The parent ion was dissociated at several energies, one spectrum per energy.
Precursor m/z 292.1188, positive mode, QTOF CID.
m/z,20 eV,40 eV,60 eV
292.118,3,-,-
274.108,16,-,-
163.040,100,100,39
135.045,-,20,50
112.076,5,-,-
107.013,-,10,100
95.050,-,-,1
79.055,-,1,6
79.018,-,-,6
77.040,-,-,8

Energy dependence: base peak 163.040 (C9H7O3+) at low CE -> 107.013 (C6H3O2+) at high CE.
Ion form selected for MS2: [M+H]+. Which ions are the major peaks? 274.108 C15H16NO4+; 163.040 C9H7O3+; 135.045 C8H7O2+; 107.013 C6H3O2+. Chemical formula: C15H17NO5. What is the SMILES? O=C(NC1CCCC1C(=O)O)c1ccc2c(c1)OCCO2.
